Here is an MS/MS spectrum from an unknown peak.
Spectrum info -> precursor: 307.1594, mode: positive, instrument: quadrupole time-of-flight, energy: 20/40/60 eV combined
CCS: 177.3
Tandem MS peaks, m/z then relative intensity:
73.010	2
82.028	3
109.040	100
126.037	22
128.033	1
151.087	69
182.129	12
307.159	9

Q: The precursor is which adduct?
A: [M+H]+
Q: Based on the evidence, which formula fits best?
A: C15H22N4OS
Q: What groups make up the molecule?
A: amide; pyrazole; thiazole
Q: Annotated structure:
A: Cc1cnc(CCN(C)C(=O)c2cn(C(C)C)nc2C)s1
